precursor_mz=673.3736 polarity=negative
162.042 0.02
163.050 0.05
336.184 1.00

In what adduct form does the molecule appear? [2M-H]-. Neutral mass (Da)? 337.1903. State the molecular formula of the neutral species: C19H23N5O. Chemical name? 6-({[1-(2,4-dimethylphenyl)cyclopentyl]methyl}amino)-1H,4H,7H-pyrazolo[3,4-d]pyrimidin-4-one. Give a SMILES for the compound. Cc1ccc(C2(CNc3nc4[nH]ncc4c(=O)[nH]3)CCCC2)c(C)c1. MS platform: Bruker timsTOF Pro 2. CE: stepped 20/40/60 eV. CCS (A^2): 251.8.
